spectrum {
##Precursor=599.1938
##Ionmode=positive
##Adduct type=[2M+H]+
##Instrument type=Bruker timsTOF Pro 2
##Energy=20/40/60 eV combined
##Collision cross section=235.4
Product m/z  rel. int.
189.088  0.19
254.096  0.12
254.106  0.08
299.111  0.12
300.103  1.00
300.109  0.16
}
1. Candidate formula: C12H17N3O4S
2. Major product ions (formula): 254.096 C11H16N3O2S+
3. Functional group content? carboxylic acid; sulfonamide; pyrazole
4. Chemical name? 2-[(3,5-dimethyl-1H-pyrazol-4-yl)sulfonyl]-2-azaspiro[3.3]heptane-1-carboxylic acid
5. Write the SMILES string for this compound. Cc1n[nH]c(C)c1S(=O)(=O)N1CC2(CCC2)C1C(=O)O
